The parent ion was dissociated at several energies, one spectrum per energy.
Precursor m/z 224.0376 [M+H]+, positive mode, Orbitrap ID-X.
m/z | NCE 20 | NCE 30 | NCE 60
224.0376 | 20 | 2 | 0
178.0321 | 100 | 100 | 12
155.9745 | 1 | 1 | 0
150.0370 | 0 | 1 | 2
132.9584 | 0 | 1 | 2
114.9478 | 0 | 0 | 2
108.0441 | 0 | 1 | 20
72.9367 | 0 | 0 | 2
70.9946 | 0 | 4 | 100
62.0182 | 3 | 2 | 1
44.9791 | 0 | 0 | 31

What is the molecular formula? C10H9NO3S. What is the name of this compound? [2-(5-methyl-2-furyl)-1,3-thiazol-4-yl]acetic acid. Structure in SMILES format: Cc1ccc(-c2nc(CC(=O)O)cs2)o1.
